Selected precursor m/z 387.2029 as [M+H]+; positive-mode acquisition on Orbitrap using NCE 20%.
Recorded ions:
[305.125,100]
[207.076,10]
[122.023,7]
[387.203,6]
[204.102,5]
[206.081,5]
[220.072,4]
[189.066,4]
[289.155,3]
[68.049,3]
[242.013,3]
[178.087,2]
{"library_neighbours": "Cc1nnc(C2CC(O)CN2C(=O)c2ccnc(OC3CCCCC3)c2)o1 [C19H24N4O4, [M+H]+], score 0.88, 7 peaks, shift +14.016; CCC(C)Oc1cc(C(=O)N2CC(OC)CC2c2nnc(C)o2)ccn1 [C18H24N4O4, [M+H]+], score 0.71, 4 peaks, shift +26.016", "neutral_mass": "386.1954", "candidate_formulas": "C20H26N4O4 (+0.6 ppm), C21H22N8 (-2.9 ppm), C18H31N2O5P (-3.7 ppm); 39 CHNOPSFCl formulas within 5 ppm", "formula": "C20H26N4O4", "fragments": "305.125 C14H17N4O4+; 289.155 C16H21N2O3+; 207.076 C10H11N2O3+; 206.081 C11H12NO3+; 204.102 C12H14NO2+; 189.066 C10H9N2O2+; 122.023 C6H4NO2+", "name": "(3R,5R)-1-[2-(cyclohexyloxy)pyridine-4-carbonyl]-5-(5-ethyl-1,3,4-oxadiazol-2-yl)pyrrolidin-3-ol", "smiles": "CCc1nnc(C2CC(O)CN2C(=O)c2ccnc(OC3CCCCC3)c2)o1"}
